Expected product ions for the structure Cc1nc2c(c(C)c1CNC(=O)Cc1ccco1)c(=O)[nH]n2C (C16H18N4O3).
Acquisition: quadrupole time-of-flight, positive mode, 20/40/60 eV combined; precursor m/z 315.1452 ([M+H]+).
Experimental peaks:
over 30% at m/z 315.1461 [C16H19N4O3+] / 190.0981 [C10H12N3O+] / 175.0745.
5 to 30% at m/z 178.0981 [C9H12N3O+] / 119.0734 / 118.0655.
up to 5% at m/z 163.0748 / 146.0680 / 133.0889.
Collision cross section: 172.9
